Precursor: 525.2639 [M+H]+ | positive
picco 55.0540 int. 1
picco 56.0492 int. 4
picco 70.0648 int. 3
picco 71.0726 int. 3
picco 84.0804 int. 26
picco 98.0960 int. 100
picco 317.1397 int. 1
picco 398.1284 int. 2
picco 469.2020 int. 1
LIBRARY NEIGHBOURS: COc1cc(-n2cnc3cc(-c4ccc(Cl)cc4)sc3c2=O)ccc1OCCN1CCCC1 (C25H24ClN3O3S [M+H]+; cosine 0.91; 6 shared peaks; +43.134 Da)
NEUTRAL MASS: 524.2570
FORMULA: C27H36N6O3S
PRECURSOR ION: C27H37N6O3S+
DIAGNOSTIC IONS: 70.0648 = pyrrolinium (proline/pyrrolidine immonium)
CLASS: Benzenesulfonamides
GROUPS: tertiary amine; aniline nitrogen; sulfonamide; benzene ring; pyrrolidine; pyrimidine
SMILES: Cc1cnc(Nc2ccc(OCCN3CCCC3)cc2)nc1Nc1cccc(S(=O)(=O)NC(C)(C)C)c1
NAME: Fedratinib
INSTRUMENT: Orbitrap ID-X
COLLISION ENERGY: NCE 45%
